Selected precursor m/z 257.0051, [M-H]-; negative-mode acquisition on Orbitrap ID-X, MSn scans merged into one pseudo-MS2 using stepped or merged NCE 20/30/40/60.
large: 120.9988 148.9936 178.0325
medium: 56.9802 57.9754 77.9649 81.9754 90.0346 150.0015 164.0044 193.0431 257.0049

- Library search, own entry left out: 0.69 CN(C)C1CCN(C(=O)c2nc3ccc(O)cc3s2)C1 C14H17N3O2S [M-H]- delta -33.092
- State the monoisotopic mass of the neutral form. 258.0133
- Formula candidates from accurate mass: C10H3FN6S (-0.1 ppm), C6H8F2N2O5S (+0.7 ppm), C14H4F2O3 (-1.8 ppm), C6H6ClF3N4O2 (-3.0 ppm), C9H10N2O3S2 (-3.5 ppm); 20 CHNOPSFCl formulas within 5 ppm
- Formula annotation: C9H10N2O3S2
- MS2 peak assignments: 178.0325 C9H8NOS-, 148.9936 C7H3NOS-, 120.9988 C6H3NS-
- What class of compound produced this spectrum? Organoheterocyclic compounds > Benzothiazoles
- Compound: ethoxzolamide
- Structure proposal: CCOc1ccc2nc(S(N)(=O)=O)sc2c1
